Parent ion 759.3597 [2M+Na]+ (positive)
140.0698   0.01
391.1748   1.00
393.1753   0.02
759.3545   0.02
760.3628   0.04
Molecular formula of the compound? C20H24N4O3
Write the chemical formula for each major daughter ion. 391.1748 C20H24N4NaO3+
Write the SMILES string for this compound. COC1CC(c2nc(C3CC3)n[nH]2)N(C(=O)C2OCCc3ccccc32)C1
Instrument: Bruker timsTOF Pro 2
Collision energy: 20/40/60 eV combined
CCS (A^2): 270.9
